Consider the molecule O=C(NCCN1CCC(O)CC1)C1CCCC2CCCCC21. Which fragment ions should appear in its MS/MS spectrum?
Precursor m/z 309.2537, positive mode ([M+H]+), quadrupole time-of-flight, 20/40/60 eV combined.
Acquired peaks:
#m/z	RA
72.0447	2.3
79.0548	2.1
81.0702	16.3
95.0863	13.3
98.0608	3.3
128.1078	4.7
137.1331	3.5
208.1703	100.0
309.2542	85.9
